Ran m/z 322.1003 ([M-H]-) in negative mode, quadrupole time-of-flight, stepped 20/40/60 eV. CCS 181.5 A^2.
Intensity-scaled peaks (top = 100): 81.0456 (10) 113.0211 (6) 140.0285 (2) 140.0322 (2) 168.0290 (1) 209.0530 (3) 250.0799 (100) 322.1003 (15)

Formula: C15H15F2N3O3
Rdbe: 9
Smiles: c1nn(C)cc1C(=O)N(CCC(=O)O)Cc1ccc(F)c(F)c1
